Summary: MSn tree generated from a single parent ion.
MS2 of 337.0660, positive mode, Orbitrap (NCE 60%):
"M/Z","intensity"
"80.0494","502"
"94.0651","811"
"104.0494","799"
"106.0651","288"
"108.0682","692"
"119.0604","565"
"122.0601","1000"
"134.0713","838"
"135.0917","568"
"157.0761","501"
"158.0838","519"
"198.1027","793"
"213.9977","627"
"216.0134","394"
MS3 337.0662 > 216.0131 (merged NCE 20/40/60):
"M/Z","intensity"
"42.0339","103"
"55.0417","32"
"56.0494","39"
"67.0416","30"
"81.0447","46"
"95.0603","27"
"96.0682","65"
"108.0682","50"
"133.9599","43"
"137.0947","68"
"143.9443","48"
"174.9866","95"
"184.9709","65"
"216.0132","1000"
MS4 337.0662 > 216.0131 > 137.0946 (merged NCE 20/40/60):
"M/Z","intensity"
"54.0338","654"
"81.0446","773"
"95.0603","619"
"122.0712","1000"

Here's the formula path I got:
C14H18BrN4O+ -(C7H7NO)-> C7H11BrN3+ -(Br)-> C7H11N3+
Q: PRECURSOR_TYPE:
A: [M+H]+
Q: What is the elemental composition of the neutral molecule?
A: C14H17BrN4O
Q: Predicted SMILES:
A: n1c(C)nc(N(C)CC(O)c2cccnc2)c(Br)c1C
